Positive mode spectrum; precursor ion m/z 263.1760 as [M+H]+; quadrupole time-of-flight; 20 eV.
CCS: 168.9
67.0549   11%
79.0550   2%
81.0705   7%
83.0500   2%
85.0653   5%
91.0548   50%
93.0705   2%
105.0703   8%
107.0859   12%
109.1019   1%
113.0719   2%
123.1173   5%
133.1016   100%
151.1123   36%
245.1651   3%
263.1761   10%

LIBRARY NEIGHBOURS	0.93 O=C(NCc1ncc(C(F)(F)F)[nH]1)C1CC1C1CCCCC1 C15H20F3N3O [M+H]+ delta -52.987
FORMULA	C15H22N2O2
FRAGMENTS	151.1123 C10H15O+; 133.1016 C10H13+; 107.0859 C8H11+; 91.0548 C7H7+; 67.0549 C5H7+
SMILES	Cc1conc1CNC(=O)C1CC1C1CCCCC1
